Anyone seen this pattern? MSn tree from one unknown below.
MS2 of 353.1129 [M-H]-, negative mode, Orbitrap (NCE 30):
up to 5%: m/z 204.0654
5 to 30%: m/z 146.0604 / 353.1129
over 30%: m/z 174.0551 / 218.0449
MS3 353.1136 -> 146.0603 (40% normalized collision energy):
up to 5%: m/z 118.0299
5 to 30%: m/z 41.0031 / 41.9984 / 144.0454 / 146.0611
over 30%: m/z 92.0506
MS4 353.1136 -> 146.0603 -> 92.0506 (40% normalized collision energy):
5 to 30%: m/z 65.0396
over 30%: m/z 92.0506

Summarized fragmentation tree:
C19H17N2O5- -(C10H9NO4)-> C9H8NO- -(C3H2O)-> C6H6N-
1. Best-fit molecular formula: C19H18N2O5
2. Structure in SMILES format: COc1cccc(N2CC(C(=O)Nc3cccc(C(=O)O)c3)CC2=O)c1
